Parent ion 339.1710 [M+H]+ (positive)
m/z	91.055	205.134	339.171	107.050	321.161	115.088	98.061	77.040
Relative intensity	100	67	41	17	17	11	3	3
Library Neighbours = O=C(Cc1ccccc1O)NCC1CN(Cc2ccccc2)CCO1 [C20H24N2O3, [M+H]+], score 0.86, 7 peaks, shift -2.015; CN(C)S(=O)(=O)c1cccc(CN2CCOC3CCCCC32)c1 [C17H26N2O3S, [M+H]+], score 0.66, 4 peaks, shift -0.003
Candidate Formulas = C20H22N2O3 (+2.0 ppm), C13H19FN8O2 (+6.6 ppm), C13H27N2O6P (+9.0 ppm); 46 CHNOPSFCl formulas within 10 ppm
Formula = C20H22N2O3
Rdbe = 11
Smiles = O=C(Cc1ccccc1O)NCC1CC(=O)N(Cc2ccccc2)C1
Name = N-[(1-benzyl-5-oxopyrrolidin-3-yl)methyl]-2-(2-hydroxyphenyl)acetamide
Instrument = Bruker timsTOF Pro 2
Collision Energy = 20/40/60 eV combined
Ccs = 176.2
